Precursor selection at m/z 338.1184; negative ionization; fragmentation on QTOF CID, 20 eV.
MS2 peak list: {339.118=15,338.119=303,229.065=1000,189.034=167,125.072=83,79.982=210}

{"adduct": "[M-H]-", "formula": "C15H21N3O4S", "smiles": "Cc1ccc(C2CCCN2S(=O)(=O)NCc2c(C)noc2C)o1"}
